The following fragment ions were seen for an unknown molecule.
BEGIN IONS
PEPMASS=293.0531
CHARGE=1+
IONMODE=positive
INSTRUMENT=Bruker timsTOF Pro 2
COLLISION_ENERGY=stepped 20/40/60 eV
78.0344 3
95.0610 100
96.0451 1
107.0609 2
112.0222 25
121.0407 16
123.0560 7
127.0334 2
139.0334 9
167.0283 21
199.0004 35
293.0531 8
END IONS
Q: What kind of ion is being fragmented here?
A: [M+H]+
Q: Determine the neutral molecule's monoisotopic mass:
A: 292.0453
Q: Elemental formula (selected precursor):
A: C12H13N4OS2+
Q: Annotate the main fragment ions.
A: 199.0004 C7H7N2OS2+; 167.0283 C7H7N2OS+; 139.0334 C6H7N2S+; 123.0560 C6H7N2O+; 121.0407 C6H5N2O+; 95.0610 C5H7N2+; 78.0344 C5H4N+
Q: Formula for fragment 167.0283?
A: C7H7N2OS+
Q: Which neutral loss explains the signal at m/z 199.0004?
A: C5H6N2
Q: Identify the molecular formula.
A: C12H12N4OS2
Q: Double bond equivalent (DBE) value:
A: 9
Q: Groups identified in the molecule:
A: amide; thioether; pyridine
Q: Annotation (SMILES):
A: n1ccc(NC(=O)CSc2nnc(C3CC3)s2)cc1
